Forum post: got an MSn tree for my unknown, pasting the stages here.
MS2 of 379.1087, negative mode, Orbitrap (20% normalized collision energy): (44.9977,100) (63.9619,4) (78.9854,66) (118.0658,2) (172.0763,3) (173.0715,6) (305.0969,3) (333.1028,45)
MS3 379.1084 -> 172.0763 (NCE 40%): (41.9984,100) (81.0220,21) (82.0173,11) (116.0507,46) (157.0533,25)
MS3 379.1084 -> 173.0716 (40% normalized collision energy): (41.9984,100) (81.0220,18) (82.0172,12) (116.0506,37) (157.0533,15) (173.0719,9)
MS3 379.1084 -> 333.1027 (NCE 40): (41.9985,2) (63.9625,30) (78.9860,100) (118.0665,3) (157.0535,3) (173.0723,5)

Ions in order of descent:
C16H19N4O5S- -(CH2O2)-> C15H17N4O3S-
What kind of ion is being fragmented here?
[M+HCOO]-
Chemical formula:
C15H18N4O3S
2D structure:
CS(=O)(=O)C1CCN(C(=O)Cn2cc(-c3ccccc3)nn2)C1
